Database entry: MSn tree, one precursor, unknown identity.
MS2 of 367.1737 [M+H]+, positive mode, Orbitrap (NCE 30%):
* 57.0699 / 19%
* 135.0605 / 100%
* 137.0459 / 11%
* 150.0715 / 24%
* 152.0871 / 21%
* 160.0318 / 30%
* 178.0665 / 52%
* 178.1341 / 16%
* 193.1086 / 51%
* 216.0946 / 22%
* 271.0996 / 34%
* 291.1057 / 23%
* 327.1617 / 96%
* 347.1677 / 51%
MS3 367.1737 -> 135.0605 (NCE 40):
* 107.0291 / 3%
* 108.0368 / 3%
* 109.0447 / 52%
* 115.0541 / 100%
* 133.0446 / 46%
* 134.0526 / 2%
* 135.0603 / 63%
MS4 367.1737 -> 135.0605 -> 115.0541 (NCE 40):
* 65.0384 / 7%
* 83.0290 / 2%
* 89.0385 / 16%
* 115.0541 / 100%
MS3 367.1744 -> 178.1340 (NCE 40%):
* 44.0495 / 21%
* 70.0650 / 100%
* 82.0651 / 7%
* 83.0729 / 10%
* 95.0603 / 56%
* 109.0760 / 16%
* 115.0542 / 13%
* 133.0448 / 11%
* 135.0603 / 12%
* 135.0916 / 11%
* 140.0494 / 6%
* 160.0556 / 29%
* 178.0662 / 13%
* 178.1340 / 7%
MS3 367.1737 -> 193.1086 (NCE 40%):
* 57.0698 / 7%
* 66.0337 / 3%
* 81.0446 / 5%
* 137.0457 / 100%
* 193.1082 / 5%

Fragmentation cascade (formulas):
C18H22F3N4O+ -(C9H14F2N4O)-> C9H8F+ -(FH)-> C9H7+
C18H22F3N4O+ -(C9H9F3)-> C9H13N4O+
1. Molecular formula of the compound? C18H21F3N4O
2. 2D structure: CC(C)Cn1ncc(NC(=O)N2CCc3cc(F)ccc3C2)c1C(F)F
